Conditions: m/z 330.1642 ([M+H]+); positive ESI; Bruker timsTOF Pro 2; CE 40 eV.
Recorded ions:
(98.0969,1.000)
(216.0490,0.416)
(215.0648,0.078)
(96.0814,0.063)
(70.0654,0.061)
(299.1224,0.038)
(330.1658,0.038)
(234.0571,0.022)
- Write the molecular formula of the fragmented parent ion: C18H24N3OS+
- Candidate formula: C18H23N3OS
- Molecular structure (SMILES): CN1CCC(NC(=O)c2csc(CCc3ccccc3)n2)CC1
